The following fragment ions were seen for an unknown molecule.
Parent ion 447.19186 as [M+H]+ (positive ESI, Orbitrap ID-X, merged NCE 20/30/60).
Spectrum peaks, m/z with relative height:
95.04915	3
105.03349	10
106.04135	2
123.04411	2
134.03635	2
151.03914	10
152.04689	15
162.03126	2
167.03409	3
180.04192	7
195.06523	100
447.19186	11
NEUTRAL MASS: 446.1842
PRECURSOR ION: C26H27N2O5+
DIAGNOSTIC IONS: 105.03349 = benzoyl
FORMULA: C26H26N2O5
SMILES: COc1ccc(C(=O)Nc2ccc3c(c2)CN(C(=O)c2ccccc2)CC3)c(OC)c1OC
